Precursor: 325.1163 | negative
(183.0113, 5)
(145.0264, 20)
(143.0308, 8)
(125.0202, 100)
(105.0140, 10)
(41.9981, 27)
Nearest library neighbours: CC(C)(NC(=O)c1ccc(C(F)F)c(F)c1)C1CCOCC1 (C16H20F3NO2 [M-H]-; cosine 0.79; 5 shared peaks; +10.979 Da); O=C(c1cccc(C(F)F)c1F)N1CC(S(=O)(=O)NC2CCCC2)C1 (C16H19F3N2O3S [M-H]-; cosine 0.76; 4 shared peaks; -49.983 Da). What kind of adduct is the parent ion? [M-H]-. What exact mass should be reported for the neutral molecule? 326.1242. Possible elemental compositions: C14H22N4OS2 (+0.2 ppm), C16H17F3N2O2 (-2.0 ppm), C11H23N2O7P (-2.2 ppm), C13H18N4O6 (+2.9 ppm); 29 CHNOPSFCl formulas within 5 ppm. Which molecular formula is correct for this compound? C16H17F3N2O2. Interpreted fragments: 145.0264 C7H4F3-; 125.0202 C7H3F2-; 41.9981 CNO-. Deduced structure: O=C1CCC(NC(=O)c2cccc(C(F)F)c2F)C2(CCC2)N1. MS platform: Orbitrap ID-X. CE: 60% (normalized).
